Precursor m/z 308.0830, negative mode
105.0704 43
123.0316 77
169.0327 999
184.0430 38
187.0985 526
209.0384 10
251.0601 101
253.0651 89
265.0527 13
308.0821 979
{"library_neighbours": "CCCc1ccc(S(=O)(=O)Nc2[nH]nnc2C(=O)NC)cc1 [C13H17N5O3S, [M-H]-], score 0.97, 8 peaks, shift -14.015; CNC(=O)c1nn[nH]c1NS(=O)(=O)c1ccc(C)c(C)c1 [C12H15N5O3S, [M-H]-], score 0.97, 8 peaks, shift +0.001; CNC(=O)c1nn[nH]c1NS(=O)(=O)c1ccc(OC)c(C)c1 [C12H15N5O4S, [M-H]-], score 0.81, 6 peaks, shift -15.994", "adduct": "[M-H]-", "neutral_mass": "309.0896", "candidate_formulas": "C12H21ClNO4P (+2.0 ppm), C12H15N5O3S (+2.3 ppm), C6H15ClF3N7O2 (-8.1 ppm), C15H17FNO3P (-8.8 ppm); 48 CHNOPSFCl formulas within 10 ppm", "formula": "C12H15N5O3S", "smiles": "CNC(=O)c1nn[nH]c1NS(=O)(=O)c1ccc(C)cc1C", "instrument": "Bruker timsTOF Pro 2", "collision_energy": "20 eV", "ccs": "169.0"}
